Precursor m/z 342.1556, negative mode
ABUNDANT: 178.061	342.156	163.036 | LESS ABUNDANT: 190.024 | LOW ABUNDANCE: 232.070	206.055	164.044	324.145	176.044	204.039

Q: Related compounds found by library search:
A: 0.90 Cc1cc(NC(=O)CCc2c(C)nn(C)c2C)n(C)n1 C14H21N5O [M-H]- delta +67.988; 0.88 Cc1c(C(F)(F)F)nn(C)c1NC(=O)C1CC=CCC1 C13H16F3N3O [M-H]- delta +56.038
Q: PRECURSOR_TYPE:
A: [M-H]-
Q: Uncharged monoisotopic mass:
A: 343.1620
Q: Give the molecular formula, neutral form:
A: C15H20F3N5O
Q: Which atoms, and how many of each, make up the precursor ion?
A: C15H19F3N5O-
Q: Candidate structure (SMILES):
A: Cc1nn(C)c(C)c1C(C)C(=O)Nc1c(C)c(C(F)(F)F)nn1C
Q: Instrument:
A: Bruker timsTOF Pro 2
Q: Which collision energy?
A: 40 eV
Q: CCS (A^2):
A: 180.2
